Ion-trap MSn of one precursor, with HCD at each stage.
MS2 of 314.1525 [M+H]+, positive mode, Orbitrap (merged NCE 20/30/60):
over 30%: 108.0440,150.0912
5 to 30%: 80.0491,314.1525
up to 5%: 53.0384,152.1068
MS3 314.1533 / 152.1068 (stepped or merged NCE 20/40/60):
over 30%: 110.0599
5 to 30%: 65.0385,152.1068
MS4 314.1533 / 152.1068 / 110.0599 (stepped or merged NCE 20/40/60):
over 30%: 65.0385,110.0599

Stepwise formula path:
C14H24N3O3S+, minus C5H10N2O2S gives C9H14NO+, minus C3H6 gives C6H8NO+
formula: C14H23N3O3S
smiles: CCCOc1ccc(CN2CCC(NS(C)(=O)=O)C2)cn1
name: N-{1-[(6-PROPOXYPYRIDIN-3-YL)METHYL]PYRROLIDIN-3-YL}METHANESULFONAMIDE
